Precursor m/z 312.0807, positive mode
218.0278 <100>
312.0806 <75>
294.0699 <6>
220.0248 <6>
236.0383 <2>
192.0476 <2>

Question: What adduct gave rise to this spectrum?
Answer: [M+H]+
Question: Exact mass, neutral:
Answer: 311.0728
Question: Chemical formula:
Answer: C16H13N3O2S
Question: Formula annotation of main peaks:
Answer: 294.0699 C16H12N3OS+; 218.0278 C11H8NO2S+
Question: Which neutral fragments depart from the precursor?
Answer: H2O (water) to 294.0699
Question: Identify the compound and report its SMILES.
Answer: COc1ccccc1-c1nc(C(=O)Nc2ccccn2)cs1
Question: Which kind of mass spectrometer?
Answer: Bruker timsTOF Pro 2
Question: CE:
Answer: 20 eV
Question: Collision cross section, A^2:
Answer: 171.8
